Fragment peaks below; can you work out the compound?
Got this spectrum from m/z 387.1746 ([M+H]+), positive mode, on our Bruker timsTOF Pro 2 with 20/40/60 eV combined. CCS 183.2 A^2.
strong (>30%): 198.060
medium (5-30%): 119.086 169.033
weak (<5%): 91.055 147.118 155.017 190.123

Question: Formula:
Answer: C21H26N2O3S
Question: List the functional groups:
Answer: urea; benzene ring
Question: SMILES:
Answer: Cc1ccc(CC(C)NC(=O)N2CCS(=O)(=O)c3ccccc3C2)c(C)c1
Question: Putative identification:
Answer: N-[1-(2,4-dimethylphenyl)propan-2-yl]-1,1-dioxo-2,3,4,5-tetrahydro-1lambda6,4-benzothiazepine-4-carboxamide
